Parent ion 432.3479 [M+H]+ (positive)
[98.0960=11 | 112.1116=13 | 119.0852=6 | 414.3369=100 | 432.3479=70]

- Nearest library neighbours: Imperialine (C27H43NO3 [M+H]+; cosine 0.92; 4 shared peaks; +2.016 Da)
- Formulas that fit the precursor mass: C20H45N7OS (0.0 ppm), C27H45NO3 (+1.6 ppm), C25H47F2NS (+2.1 ppm), C21H46N5O2P (+4.0 ppm), C25H42FN5 (-4.2 ppm); 7 CHNOPSFCl formulas within 5 ppm
- Suggest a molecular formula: C27H45NO3
- PRECURSOR_FORMULA: C27H46NO3+
- Fragment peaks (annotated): 414.3369 C27H44NO2+, 112.1116 C7H14N+, 98.0960 C6H12N+
- Parent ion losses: H2O (water) to 414.3369
- Chemical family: Steroidal alkaloids
- SMILES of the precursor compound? CC1CCC2N(C1)CC1C3CC4C(CC(O)C5CC(O)CCC54C)C3CCC1C2(C)O
- Proposed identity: Peimine
- Anyone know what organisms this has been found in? Fritillaria thunbergii, Fritillaria cirrhosa, Fritillaria ebeiensis, Fritillaria monantha and 14 more
- Which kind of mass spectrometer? Orbitrap ID-X
- Which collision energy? stepped or merged NCE 20/60
